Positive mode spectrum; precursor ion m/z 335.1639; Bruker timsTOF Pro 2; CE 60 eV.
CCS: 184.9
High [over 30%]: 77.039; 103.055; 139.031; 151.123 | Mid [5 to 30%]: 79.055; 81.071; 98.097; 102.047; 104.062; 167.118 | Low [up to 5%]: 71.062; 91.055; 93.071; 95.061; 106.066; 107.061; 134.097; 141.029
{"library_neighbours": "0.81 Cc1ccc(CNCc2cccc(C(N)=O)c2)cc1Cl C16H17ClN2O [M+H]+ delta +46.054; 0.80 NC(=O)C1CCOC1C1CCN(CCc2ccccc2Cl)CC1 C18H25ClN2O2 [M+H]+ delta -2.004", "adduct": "[M+H]+", "formula": "C17H23ClN4O", "precursor_ion": "C17H24ClN4O+", "fragments": "139.031 C8H8Cl+; 103.055 C8H7+; 77.039 C6H5+", "smiles": "Cc1ccc(CNC2CCCCC2n2cc(CO)nn2)cc1Cl"}
